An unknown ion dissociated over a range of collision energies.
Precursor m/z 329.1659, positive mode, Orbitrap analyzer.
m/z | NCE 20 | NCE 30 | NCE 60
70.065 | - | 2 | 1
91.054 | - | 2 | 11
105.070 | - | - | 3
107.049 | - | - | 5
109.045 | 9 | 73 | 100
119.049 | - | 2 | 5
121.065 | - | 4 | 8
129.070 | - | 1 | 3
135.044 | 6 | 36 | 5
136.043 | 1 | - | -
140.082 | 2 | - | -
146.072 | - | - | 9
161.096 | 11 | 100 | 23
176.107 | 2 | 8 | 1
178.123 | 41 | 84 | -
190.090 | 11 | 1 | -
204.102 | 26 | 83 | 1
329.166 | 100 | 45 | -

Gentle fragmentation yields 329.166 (C19H22FN2O2+) as the main ion, while stronger fragmentation makes 109.045 (C7H6F+) the main ion.
- Which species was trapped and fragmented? [M+H]+
- State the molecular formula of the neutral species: C19H21FN2O2
- Best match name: N-[(4-fluorophenyl)methyl]-3-(4-methoxyphenyl)pyrrolidine-1-carboxamide
- Best-matching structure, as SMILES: COc1ccc(C2CCN(C(=O)NCc3ccc(F)cc3)C2)cc1
